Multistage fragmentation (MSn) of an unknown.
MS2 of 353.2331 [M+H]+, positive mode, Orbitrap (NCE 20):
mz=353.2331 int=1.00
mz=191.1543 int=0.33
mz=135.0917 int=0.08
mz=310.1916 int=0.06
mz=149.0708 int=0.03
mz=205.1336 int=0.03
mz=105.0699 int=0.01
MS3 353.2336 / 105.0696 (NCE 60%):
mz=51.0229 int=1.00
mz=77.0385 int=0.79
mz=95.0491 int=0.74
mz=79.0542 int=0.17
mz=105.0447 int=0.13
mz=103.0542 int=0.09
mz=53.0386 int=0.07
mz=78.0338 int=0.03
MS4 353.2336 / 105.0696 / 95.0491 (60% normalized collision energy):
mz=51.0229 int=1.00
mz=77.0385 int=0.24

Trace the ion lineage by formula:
C21H29N4O+, minus C13H20N4O gives C8H9+
{"formula": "C21H28N4O", "smiles": "O=C(Cc1cnn2c1CCCC2)N1CCN(CCc2ccccc2)CC1", "name": "1-[4-(2-phenylethyl)piperazin-1-yl]-2-{4H,5H,6H,7H-pyrazolo[1,5-a]pyridin-3-yl}ethan-1-one"}
